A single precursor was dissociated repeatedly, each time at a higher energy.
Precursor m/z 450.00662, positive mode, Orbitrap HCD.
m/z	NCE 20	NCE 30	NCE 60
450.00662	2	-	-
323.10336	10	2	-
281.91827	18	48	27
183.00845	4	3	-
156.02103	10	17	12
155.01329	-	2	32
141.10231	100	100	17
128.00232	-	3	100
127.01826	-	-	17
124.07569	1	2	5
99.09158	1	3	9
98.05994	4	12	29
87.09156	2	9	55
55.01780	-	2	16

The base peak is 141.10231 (C7H13N2O+) when the collision energy is low and 128.00232 (C6H5ClO+) when it is high.
{"adduct": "[M+H]+", "fragments": "323.10336 C15H18ClN3O3+; 281.91827 C7H6ClINO+; 156.02103 C7H7ClNO+; 141.10231 C7H13N2O+; 128.00232 C6H5ClO+; 98.05994 C5H8NO+; 87.09156 C4H11N2+; 55.01780 C3H3O+", "formula": "C15H17ClIN3O3", "smiles": "C=CC(=O)N1CCN(C(=O)CNc2cc(I)c(Cl)cc2O)CC1", "name": "K-Ras(G12C) inhibitor 12"}
